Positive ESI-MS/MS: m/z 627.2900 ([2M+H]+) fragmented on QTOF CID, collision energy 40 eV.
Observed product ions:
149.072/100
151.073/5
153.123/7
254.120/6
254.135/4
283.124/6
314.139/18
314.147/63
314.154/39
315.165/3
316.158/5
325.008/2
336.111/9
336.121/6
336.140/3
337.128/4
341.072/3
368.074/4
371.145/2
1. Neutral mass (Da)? 313.1426
2. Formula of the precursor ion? C34H39N6O6+
3. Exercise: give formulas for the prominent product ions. 149.072 C8H9N2O+
4. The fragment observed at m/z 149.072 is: C8H9N2O+
5. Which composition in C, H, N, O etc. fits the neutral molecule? C17H19N3O3
6. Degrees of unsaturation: 10
7. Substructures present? ester; amide; methoxy; benzene ring; pyrazole
8. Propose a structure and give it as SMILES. COC(=O)Cc1cccc(NC(=O)c2[nH]nc3c2CCCC3)c1
9. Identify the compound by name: methyl 2-[3-(4,5,6,7-tetrahydro-2H-indazole-3-amido)phenyl]acetate
